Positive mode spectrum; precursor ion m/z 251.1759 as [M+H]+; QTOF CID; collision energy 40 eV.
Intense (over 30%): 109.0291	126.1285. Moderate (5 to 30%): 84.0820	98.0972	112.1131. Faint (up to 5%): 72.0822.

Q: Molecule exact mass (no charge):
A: 250.1681
Q: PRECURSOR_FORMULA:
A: C14H23N2O2+
Q: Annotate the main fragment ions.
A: 126.1285 C8H16N+; 109.0291 C6H5O2+; 84.0820 C5H10N+
Q: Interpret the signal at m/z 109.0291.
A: C6H5O2+
Q: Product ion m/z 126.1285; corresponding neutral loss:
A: C6H7NO2
Q: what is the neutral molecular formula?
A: C14H22N2O2
Q: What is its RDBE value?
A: 5
Q: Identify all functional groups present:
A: amide; tertiary amine; pyrrolidine; furan
Q: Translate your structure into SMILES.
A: CCCN1CCCC1CNC(=O)c1ccoc1C
Q: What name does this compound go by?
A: 2-methyl-N-{[(2S)-1-propylpyrrolidin-2-yl]methyl}furan-3-carboxamide
